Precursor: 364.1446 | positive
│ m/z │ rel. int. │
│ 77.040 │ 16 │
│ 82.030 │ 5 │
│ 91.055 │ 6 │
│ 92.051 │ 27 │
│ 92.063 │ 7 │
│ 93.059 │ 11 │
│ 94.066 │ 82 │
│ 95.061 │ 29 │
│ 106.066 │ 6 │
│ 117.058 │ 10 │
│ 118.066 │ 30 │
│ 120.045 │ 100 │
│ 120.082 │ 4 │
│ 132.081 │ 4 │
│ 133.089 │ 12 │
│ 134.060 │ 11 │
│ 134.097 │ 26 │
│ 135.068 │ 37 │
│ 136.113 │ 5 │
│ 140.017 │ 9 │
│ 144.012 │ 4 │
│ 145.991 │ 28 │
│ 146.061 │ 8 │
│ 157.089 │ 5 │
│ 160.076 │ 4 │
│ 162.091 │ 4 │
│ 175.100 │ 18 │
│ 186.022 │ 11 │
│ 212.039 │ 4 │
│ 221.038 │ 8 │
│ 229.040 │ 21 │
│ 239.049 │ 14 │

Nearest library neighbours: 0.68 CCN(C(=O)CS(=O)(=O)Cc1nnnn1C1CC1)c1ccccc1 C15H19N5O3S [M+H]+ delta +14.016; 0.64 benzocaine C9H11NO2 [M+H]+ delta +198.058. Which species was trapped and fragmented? [M+H]+. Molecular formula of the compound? C16H21N5O3S. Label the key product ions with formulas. 120.045 C7H6NO+; 118.066 C8H8N+; 94.066 C6H8N+. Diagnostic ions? 77.040 = phenyl. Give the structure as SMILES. CC(C)N(C(=O)CS(=O)(=O)Cc1nnnn1C1CC1)c1ccccc1. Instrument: Bruker timsTOF Pro 2. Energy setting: 40 eV. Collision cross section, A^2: 181.7.
